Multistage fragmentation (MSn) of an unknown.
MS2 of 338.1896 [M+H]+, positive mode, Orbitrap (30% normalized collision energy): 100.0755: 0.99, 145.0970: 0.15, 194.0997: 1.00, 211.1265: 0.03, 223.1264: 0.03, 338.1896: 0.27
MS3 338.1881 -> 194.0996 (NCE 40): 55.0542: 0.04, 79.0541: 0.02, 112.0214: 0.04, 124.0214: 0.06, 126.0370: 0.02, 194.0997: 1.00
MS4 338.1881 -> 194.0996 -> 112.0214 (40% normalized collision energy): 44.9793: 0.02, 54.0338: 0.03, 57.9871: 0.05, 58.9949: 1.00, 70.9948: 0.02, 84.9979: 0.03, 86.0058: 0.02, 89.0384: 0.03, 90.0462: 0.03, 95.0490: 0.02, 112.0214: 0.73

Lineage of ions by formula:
C17H28N3O2S+ -(C6H12N2O2)-> C11H16NS+ -(C6H10)-> C5H6NS+
{"formula": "C17H27N3O2S", "smiles": "O=C(CN1CCOCC1)NCCc1nc(C2CCCCC2)cs1"}
